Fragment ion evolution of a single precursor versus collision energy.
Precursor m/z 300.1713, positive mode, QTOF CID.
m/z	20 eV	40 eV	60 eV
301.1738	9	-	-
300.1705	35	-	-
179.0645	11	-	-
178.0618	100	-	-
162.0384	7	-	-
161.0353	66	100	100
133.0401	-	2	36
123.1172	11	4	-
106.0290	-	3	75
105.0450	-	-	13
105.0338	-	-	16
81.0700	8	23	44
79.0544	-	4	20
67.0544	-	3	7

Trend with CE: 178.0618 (C8H8N3O2+) dominant early, 161.0353 (C8H5N2O2+) dominant late.
- Ion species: [M+H]+
- Assign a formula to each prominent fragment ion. 178.0618 C8H8N3O2+, 161.0353 C8H5N2O2+, 133.0401 C7H5N2O+, 123.1172 C9H15+, 105.0450 C6H5N2+, 105.0338 C7H5O+, 81.0700 C6H9+, 79.0544 C6H7+
- So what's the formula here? C17H21N3O2
- Which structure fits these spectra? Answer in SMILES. C1CCC2CCCC1C2NC(=O)c1n[nH]c2ccc(O)cc12
